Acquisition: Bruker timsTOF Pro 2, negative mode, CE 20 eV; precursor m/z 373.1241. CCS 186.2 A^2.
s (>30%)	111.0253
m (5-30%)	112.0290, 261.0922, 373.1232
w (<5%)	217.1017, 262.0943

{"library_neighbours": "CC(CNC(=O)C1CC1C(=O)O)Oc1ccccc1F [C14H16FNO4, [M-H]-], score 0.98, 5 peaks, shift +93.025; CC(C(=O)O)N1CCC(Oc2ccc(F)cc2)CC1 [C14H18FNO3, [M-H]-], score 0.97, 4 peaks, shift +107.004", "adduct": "[M-H]-", "candidate_formulas": "C16H23FN2O5S (+0.5 ppm), C14H25F3N2O2S2 (+1.1 ppm), C15H22N2O9 (-3.1 ppm), C17H25ClFN2O2P (-3.3 ppm), C10H21F3N8S2 (+8.3 ppm); 116 CHNOPSFCl formulas within 10 ppm", "formula": "C16H23FN2O5S", "fragments": "217.1017 C9H17N2O2S-; 111.0253 C6H4FO-", "smiles": "CS(=O)(=O)N1CCC(N(CCOc2ccc(F)cc2)CC(=O)O)CC1", "name": "2-{[2-(4-fluorophenoxy)ethyl](1-methanesulfonylpiperidin-4-yl)amino}acetic acid"}
